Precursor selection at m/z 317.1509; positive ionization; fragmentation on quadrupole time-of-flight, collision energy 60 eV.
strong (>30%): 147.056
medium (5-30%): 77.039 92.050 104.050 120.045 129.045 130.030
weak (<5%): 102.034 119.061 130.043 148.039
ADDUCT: [M+H]+
NEUTRAL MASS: 316.1423
PRECURSOR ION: C17H21N2O4+
FRAGMENTS: 147.056 C8H7N2O+, 130.030 C8H4NO+, 129.045 C8H5N2+
DIAGNOSTIC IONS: 77.039 = phenyl
FORMULA: C17H20N2O4
RDBE: 9
GROUPS: ester; methoxy; benzene ring; pyrimidine
SMILES: c1ccc2ncn(CCC(=O)OC3CCCC3OC)c(=O)c2c1
NAME: 2-methoxycyclopentyl 3-(4-oxo-3,4-dihydroquinazolin-3-yl)propanoate
